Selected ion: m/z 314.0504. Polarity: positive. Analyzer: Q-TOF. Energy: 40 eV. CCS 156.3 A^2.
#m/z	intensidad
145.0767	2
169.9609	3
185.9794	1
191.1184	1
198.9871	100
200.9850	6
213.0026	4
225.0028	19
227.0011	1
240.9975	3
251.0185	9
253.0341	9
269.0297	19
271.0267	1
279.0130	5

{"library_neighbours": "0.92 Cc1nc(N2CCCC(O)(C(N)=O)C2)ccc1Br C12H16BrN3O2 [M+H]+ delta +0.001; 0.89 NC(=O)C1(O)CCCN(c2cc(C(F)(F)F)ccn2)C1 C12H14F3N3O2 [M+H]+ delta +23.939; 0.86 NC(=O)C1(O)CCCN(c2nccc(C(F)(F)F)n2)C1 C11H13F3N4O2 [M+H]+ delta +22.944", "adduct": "[M+H]+", "neutral_mass": "313.0426", "formula": "C12H16BrN3O2", "fragments": "269.0297 C11H14BrN2O+, 253.0341 C11H14BrN2+, 251.0185 C11H12BrN2+, 225.0028 C9H10BrN2+, 198.9871 C7H8BrN2+", "name": "1-(3-bromo-5-methylpyridin-2-yl)-3-hydroxypiperidine-3-carboxamide", "smiles": "Cc1cnc(N2CCCC(O)(C(N)=O)C2)c(Br)c1"}
